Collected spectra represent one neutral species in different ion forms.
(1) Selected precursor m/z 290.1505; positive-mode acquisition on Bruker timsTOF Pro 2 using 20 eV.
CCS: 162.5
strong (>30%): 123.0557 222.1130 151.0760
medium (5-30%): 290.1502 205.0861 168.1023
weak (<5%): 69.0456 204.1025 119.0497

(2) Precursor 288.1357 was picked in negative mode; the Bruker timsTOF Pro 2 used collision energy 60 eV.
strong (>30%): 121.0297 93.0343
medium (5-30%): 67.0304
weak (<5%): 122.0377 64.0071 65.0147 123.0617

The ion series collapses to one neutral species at 289.1432 from 290.1505 as [M+H]+, 289.1430 from 288.1357 as [M-H]-.
formula: C15H19N3O3
fragments: from the [M+H]+ precursor, 222.1130 C12H16NO3+, 205.0861 C12H13O3+, 168.1023 C9H14NO2+, 151.0760 C9H11O2+, 123.0557 C6H7N2O+
smiles: COc1cc(CCNC(=O)CCn2cccn2)ccc1O
